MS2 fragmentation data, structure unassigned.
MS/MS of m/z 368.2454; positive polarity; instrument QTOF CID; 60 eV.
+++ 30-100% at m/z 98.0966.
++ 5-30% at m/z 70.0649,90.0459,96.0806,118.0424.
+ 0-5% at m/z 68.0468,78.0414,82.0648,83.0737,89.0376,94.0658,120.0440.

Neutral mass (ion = [M+H]+): 368.2454 - 1.0073 = 367.2381 Da.
Taking C21H29N5O from the 23 candidates at 10 ppm (+2.5 ppm error, RDBE 10).
Candidate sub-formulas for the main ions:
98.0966 C6H12N+, loss of C15H18N4O
96.0806 C6H10N+, loss of C15H20N4O
90.0459 C7H6+, loss of C14H24N5O
70.0649 C4H8N+, loss of C17H22N4O
Which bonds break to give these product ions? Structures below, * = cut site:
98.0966 *C1CCCN(C)C1
96.0806 *C1CCCN(C)C1
90.0459 *Cc1ccc(*)cc1
Formula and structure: C21H29N5O; CN1CCCC(N2CCN(C(=O)c3ccc(Cn4ccnc4)cc3)CC2)C1
